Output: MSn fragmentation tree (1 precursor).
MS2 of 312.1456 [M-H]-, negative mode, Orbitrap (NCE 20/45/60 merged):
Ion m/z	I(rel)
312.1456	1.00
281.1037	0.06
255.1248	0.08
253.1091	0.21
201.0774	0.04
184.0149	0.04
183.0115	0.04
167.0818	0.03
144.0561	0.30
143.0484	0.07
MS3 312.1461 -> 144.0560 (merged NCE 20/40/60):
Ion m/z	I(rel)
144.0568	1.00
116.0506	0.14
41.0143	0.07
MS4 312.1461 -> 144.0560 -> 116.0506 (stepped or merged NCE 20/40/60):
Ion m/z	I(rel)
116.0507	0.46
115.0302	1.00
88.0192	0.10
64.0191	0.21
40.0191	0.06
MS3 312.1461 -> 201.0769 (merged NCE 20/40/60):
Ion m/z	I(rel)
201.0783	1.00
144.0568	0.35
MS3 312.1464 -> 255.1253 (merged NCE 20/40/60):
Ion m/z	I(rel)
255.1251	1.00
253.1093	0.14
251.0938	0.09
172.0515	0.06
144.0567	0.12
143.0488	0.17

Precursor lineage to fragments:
C16H18N5O2- -(C8H12N2O2)-> C8H6N3- -(N2)-> C8H6N-
C16H18N5O2- -(C6H9NO)-> C10H9N4O-
C16H18N5O2- -(C2H3NO)-> C14H15N4O-
Formula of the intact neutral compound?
C16H19N5O2
What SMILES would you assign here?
CNC(=O)C1CCCCN1C(=O)c1cccc(-c2ncn[nH]2)c1
